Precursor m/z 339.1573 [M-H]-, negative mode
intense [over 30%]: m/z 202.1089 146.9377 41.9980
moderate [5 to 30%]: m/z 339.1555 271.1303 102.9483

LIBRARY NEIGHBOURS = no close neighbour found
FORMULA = C17H20N6O2
SMILES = Cc1cc(C)n(-c2cc(NCCNC(=O)c3ccco3)nc(C)n2)n1
INSTRUMENT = Orbitrap ID-X
COLLISION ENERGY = NCE 30
